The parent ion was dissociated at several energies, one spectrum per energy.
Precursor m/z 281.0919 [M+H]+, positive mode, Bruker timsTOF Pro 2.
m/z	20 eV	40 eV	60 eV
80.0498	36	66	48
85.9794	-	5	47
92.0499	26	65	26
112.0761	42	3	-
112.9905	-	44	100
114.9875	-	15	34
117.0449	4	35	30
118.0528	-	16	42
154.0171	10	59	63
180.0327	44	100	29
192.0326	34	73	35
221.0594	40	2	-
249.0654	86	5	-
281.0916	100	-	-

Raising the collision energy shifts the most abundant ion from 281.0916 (C11H14ClN6O+) to 112.9905 (C4H2ClN2+).
Assign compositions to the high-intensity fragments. 249.0654 C10H10ClN6+, 192.0326 C9H7ClN3+, 180.0327 C8H7ClN3+, 154.0171 C6H5ClN3+, 112.9905 C4H2ClN2+, 80.0498 C5H6N+. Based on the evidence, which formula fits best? C11H13ClN6O. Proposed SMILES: COC1CN(c2ncc(Cl)cn2)CC1c1c[nH]nn1.
